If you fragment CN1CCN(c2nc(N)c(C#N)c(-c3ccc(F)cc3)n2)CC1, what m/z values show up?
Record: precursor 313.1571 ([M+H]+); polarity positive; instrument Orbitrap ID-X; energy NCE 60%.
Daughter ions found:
44.050|67
58.065|131
69.045|77
122.040|71
188.062|165
213.057|72
229.089|94
256.099|1000
